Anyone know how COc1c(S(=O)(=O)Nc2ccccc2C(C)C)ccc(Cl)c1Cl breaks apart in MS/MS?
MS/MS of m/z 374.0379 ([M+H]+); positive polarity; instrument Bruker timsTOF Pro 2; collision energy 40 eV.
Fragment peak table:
strong (>30%): 120.0813 [C8H10N+] 135.1054 [C9H13N+]
medium (5-30%): 92.0502 [C6H6N+]
weak (<5%): 150.0916
Collision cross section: 192.2
